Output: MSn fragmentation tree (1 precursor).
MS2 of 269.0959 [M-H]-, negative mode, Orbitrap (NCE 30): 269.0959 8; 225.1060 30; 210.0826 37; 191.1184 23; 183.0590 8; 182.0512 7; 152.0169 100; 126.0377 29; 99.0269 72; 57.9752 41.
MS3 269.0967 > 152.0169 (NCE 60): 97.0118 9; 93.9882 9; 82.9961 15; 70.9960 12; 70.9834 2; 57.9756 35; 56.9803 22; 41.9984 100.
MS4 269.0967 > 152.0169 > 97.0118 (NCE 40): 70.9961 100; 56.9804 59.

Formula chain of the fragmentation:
C12H17N2O3S- -(C5H11NO2)-> C7H6NOS- -(C2HNO)-> C5H5S-
- Formula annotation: C12H18N2O3S
- In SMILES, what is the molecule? CCCN(CC(=O)O)C(=O)c1ncsc1C(C)C
